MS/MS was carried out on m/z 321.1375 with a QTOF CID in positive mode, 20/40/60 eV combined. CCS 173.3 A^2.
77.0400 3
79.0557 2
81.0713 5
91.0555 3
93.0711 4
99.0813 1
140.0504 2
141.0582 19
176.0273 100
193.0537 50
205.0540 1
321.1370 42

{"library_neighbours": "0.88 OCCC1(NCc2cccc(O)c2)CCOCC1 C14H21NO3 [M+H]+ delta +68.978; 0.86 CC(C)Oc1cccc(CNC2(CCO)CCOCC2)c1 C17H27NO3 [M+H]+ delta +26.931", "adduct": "[M+H]+", "formula": "C17H21ClN2O2", "fragments": "193.0537 C10H10ClN2+, 176.0273 C10H7ClN+, 141.0582 C10H7N+, 93.0711 C7H9+, 81.0713 C6H9+", "diagnostic_ions": "91.0555 = benzyl/tropylium, 77.0400 = phenyl", "rdbe": "8", "groups": "alcohol, secondary amine, benzene ring, pyridine, aryl chloride", "smiles": "c12ncccc1cc(Cl)cc2CNC1(CCO)CCOCC1"}
